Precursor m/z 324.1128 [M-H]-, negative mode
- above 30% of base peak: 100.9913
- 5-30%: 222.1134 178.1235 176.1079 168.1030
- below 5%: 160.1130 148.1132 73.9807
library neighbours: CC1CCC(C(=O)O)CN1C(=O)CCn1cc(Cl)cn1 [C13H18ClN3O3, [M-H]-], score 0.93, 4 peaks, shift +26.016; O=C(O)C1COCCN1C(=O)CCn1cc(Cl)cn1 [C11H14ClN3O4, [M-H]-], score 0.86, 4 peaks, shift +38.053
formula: C15H20ClN3O3
rdbe: 7
smiles: O=C(O)C1CC2CCCCC2N1C(=O)CCn1cc(Cl)cn1
instrument: Bruker timsTOF Pro 2
collision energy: 40 eV
ccs: 176.0
